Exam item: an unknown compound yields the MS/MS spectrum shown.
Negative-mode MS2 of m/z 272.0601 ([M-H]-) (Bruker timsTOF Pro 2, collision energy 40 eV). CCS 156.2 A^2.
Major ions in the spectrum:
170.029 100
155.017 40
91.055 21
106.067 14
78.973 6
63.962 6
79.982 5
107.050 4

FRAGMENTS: 170.029 C7H8NO2S-; 155.017 C7H7O2S-; 91.055 C7H7-; 78.973 HNO2S-; 63.962 O2S-
FORMULA: C11H15NO5S
RDBE: 5
SMILES: Cc1ccc(C(=O)O)cc1S(=O)(=O)NCC(C)O
NAME: 3-[(2-hydroxypropyl)sulfamoyl]-4-methylbenzoic acid
